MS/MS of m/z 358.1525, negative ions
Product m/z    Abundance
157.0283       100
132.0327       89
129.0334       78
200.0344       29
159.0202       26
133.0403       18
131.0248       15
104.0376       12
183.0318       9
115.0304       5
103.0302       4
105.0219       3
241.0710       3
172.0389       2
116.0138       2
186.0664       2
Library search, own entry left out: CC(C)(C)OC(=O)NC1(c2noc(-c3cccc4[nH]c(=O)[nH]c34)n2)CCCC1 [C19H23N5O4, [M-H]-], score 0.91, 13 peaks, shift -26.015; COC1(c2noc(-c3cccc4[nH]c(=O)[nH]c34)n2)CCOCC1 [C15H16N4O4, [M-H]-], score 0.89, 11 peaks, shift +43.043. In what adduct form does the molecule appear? [M-H]-. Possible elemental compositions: C17H27ClFN3S (-0.1 ppm), C17H21N5O4 (+1.2 ppm), C14H31ClFN3S2 (-9.5 ppm); 61 CHNOPSFCl formulas within 10 ppm. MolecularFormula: C17H21N5O4. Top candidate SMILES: c1(C(C)(C)NC(=O)OC(C)(C)C)noc(-c2cccc3[nH]c(=O)[nH]c23)n1. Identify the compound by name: tert-butyl N-{2-[5-(2-oxo-2,3-dihydro-1H-1,3-benzodiazol-4-yl)-1,2,4-oxadiazol-3-yl]propan-2-yl}carbamate. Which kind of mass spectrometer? Bruker timsTOF Pro 2. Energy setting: 60 eV. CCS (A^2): 194.4.
